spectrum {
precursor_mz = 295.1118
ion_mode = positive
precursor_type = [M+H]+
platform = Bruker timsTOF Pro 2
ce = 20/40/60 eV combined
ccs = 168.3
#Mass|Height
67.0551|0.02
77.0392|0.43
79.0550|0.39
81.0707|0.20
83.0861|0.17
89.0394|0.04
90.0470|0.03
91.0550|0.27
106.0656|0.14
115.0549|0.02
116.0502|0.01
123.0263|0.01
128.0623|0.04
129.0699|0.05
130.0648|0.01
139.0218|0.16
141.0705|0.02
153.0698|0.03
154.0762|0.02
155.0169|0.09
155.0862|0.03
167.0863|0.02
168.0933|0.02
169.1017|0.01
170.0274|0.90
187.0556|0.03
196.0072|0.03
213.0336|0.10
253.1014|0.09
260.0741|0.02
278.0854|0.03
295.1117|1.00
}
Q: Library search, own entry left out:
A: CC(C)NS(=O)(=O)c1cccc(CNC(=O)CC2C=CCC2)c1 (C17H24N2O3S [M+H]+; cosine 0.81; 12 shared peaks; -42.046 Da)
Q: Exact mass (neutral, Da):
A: 294.1038
Q: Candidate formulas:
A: C14H18N2O3S (+2.4 ppm), C19H15FO2 (-3.7 ppm), C15H19O4P (+8.3 ppm), C8H18ClF3N4O2 (-8.6 ppm); 38 CHNOPSFCl formulas within 10 ppm
Q: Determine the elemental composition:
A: C14H18N2O3S
Q: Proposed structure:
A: NS(=O)(=O)c1cccc(CNC(=O)CC2C=CCC2)c1
